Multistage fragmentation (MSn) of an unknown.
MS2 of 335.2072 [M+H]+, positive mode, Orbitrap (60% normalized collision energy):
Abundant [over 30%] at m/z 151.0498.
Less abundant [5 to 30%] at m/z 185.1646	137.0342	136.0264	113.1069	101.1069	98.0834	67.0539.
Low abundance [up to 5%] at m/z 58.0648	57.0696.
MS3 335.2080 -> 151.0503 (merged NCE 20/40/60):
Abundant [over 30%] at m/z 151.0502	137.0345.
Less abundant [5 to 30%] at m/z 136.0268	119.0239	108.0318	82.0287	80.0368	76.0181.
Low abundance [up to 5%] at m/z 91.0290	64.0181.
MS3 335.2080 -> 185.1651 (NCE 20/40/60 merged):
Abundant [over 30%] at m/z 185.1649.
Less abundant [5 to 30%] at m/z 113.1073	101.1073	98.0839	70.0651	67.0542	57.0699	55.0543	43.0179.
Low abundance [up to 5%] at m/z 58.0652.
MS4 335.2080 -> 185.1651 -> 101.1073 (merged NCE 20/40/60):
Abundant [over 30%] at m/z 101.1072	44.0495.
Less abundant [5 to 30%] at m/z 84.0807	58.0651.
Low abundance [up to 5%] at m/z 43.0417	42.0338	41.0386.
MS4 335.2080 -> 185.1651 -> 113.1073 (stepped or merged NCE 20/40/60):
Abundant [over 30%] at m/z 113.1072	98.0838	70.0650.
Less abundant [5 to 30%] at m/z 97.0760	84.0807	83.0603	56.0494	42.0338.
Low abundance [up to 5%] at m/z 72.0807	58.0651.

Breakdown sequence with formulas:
C17H27N4O3+ -(C10H20N2O)-> C7H7N2O2+
C17H27N4O3+ -(C7H6N2O2)-> C10H21N2O+ -(C5H8O)-> C5H13N2+
C17H27N4O3+ -(C7H6N2O2)-> C10H21N2O+ -(C4H8O)-> C6H13N2+
{"formula": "C17H26N4O3", "smiles": "COc1cc(NC(=O)N2CCN(C3CCOCC3)CC2C)ccn1"}
